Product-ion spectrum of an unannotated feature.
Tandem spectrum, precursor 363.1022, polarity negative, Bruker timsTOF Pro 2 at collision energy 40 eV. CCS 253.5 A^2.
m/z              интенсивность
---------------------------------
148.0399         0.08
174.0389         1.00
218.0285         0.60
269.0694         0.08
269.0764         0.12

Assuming [M+HCOO]-, subtracting the adduct gives 363.1022 - 44.9982 = 318.1040 Da for the neutral.
Taking C16H18N2O3S from the 64 candidates at 10 ppm (+0.6 ppm error, RDBE 9).
Can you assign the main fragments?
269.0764 C15H13N2OS-, loss of C2H6O4
174.0389 C10H8NS-, loss of C7H11NO5
Rough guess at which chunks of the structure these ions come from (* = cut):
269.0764 *C1CC(*)N(C(=O)c2ccc(-c3ccsc3)nc2C)C1
174.0389 *c1ccc(-c2ccsc2)nc1C
Identified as Cc1nc(-c2ccsc2)ccc1C(=O)N1CC(O)CC1CO (molecular formula C16H18N2O3S).
